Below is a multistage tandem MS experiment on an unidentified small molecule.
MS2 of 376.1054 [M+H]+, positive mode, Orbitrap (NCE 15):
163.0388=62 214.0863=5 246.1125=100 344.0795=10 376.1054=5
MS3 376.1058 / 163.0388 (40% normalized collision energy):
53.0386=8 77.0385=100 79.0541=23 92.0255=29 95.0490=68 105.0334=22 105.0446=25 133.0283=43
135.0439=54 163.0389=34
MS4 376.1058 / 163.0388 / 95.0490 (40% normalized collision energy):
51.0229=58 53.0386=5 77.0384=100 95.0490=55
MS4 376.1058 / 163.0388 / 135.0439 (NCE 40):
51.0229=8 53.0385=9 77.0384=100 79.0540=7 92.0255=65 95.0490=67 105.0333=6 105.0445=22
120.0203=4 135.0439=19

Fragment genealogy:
C18H19ClN3O4+, minus C9H12ClN3O gives C9H7O3+, minus C3O2 gives C6H7O+
C18H19ClN3O4+, minus C9H12ClN3O gives C9H7O3+, minus CO gives C8H7O2+
Formula	C18H18ClN3O4
Smiles	COC(=O)c1ccccc1C(=O)N1CCCC(Oc2ncc(Cl)cn2)C1
